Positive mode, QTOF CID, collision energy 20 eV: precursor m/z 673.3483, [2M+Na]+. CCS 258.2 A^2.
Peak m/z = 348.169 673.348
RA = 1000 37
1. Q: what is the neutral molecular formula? C19H23N3O2
2. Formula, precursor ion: C38H46N6NaO4+
3. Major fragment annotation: 348.169 C19H23N3NaO2+
